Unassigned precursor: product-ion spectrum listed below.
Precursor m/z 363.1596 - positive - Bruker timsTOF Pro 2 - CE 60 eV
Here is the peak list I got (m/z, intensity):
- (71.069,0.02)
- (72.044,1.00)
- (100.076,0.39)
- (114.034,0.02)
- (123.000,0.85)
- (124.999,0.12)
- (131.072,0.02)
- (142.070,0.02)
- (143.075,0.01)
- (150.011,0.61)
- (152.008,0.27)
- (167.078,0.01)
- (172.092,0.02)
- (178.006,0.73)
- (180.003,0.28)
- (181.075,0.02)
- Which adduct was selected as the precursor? [M+H]+
- From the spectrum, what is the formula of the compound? C18H23ClN4O2
- Annotation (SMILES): CCN(CC)C(=O)N1CCN(C(=O)c2cc3cc(Cl)ccc3[nH]2)CC1
